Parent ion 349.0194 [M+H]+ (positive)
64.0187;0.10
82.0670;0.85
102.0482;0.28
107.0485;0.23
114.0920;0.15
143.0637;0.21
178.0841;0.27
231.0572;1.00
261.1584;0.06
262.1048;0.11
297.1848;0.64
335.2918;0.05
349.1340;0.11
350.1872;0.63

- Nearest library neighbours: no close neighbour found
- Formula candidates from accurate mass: C19H9ClN2OS (-0.8 ppm), C11H13ClN4O3S2 (+1.0 ppm), C15H7F2N2O4P (+2.8 ppm), C9H4ClF3N8O2 (+6.7 ppm); 144 CHNOPSFCl formulas within 10 ppm
- Give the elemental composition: C11H13ClN4O3S2
- Which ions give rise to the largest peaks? 82.0670 C5H8N+
- Molecular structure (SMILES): [nH]1[nH]c(C2CCN(S(=O)(=O)c3sccc3Cl)CC2)nc1=O
- MS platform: Bruker timsTOF Pro 2
- Collision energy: stepped 20/40/60 eV
- Collision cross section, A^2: 188.1
